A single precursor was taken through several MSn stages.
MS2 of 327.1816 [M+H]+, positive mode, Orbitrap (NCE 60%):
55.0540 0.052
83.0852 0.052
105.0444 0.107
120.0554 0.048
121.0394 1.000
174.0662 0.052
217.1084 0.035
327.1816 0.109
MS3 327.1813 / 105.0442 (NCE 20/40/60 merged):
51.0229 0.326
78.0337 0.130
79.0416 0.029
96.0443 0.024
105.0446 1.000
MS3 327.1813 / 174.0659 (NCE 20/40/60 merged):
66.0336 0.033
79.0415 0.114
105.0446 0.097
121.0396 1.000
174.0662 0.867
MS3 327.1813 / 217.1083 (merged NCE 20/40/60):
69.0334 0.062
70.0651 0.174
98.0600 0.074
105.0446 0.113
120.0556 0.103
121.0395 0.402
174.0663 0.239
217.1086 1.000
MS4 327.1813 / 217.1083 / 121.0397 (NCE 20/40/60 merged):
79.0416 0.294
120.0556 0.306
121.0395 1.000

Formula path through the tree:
C18H23N4O2+, minus C12H18N2O2 gives C6H5N2+
C18H23N4O2+, minus C9H15NO gives C9H8N3O+
C18H23N4O2+, minus C7H10O gives C11H13N4O+, minus C5H8N2 gives C6H5N2O+
- Which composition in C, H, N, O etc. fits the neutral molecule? C18H22N4O2
- Predicted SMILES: O=C(CC1CCCC1)N1CCC(c2nc(-c3ccncc3)no2)C1
- Known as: 2-CYCLOPENTYL-1-{3-[3-(PYRIDIN-4-YL)-1,2,4-OXADIAZOL-5-YL]PYRROLIDIN-1-YL}ETHAN-1-ONE
